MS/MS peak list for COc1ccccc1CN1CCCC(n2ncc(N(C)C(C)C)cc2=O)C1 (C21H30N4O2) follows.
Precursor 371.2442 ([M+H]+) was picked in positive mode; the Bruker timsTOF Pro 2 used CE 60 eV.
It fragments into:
**LARGE (30-100%)** 91.0549 121.0656
**MEDIUM (5-30%)** 93.0705
**SMALL (0-5%)** 65.0390 77.0388
